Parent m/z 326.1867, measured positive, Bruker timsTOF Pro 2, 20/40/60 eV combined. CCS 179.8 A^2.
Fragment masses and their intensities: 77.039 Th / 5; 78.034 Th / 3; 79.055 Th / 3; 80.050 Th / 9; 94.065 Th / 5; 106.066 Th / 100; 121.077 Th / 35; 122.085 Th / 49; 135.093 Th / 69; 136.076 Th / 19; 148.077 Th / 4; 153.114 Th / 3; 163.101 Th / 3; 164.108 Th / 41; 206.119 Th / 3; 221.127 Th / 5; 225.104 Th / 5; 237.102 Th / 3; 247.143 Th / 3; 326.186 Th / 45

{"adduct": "[M+H]+", "neutral_mass": "325.1790", "candidate_formulas": "C19H23N3O2 (+1.2 ppm), C16H24FN3O3 (-2.3 ppm), C9H24FN9OS (-4.4 ppm); 28 CHNOPSFCl formulas within 10 ppm", "formula": "C19H23N3O2", "smiles": "COc1ccc2c(c1)CCCN2C(=O)CNC(C)c1ccncc1", "name": "1-(6-methoxy-1,2,3,4-tetrahydroquinolin-1-yl)-2-{[1-(pyridin-4-yl)ethyl]amino}ethan-1-one"}
